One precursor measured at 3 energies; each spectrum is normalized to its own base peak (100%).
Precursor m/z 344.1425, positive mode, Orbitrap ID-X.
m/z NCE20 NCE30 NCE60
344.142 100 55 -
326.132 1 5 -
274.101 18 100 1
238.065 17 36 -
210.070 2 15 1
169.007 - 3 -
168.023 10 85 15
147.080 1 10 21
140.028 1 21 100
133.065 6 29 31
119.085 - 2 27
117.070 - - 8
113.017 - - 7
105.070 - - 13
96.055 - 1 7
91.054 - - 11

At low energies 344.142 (C18H22N3O2S+) dominates the spectrum; 140.028 (C5H6N3S+) does so at high energies.
- What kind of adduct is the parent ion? [M+H]+
- Main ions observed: 274.101 C14H16N3OS+, 238.065 C10H12N3O2S+, 210.070 C9H12N3OS+, 168.023 C6H6N3OS+, 147.080 C10H11O+, 140.028 C5H6N3S+, 133.065 C9H9O+, 119.085 C9H11+
- What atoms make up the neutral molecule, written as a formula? C18H21N3O2S
- 2D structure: N(C(=O)C(C)C)c1ccc(SCC(=O)c2ccc(C)cc2C)nn1
